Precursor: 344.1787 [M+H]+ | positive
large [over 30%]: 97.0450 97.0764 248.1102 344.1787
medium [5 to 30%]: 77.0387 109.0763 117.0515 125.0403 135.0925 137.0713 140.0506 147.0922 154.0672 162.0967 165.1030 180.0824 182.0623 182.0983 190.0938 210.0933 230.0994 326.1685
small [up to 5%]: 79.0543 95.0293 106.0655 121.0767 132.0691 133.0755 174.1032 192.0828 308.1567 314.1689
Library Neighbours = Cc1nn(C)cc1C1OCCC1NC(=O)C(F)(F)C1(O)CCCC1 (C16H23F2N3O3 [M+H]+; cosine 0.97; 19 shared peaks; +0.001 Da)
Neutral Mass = 343.1707
Candidate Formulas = C16H23F2N3O3 (+2.0 ppm), C19H22FN3O2 (+5.3 ppm), C13H27F2N3O3S (-7.9 ppm), C14H22F5N3O (+9.1 ppm); 44 CHNOPSFCl formulas within 10 ppm
Formula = C16H23F2N3O3
Fragments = 248.1102 C11H16F2NO3+, 230.0994 C11H14F2NO2+, 109.0763 C6H9N2+, 97.0764 C5H9N2+, 97.0450 C6H6F+
Groups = amide, alcohol, pyrazole
Smiles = Cc1c(C2OCCC2NC(=O)C(F)(F)C2(O)CCCC2)cnn1C
Instrument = Bruker timsTOF Pro 2
Collision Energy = 20/40/60 eV combined
Ccs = 180.9
